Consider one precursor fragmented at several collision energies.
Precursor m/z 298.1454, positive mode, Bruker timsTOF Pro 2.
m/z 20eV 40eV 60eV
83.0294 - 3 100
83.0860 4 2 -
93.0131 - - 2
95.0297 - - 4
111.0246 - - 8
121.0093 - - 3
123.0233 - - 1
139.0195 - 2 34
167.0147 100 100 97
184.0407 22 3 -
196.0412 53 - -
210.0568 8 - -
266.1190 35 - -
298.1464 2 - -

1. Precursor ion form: [M+H]+
2. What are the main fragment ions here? 266.1190 C14H17FNO3+; 196.0412 C9H7FNO3+; 184.0407 C8H7FNO3+; 167.0147 C8H4FO3+; 139.0195 C7H4FO2+
3. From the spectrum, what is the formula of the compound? C15H20FNO4
4. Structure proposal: COC(CNC(=O)c1ccc(C(=O)O)cc1F)C(C)(C)C
